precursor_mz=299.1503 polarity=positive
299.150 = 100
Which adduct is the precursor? [M+H]+. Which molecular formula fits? C16H18N4O2. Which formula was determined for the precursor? C16H19N4O2+. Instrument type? Orbitrap ID-X. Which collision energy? NCE 20.
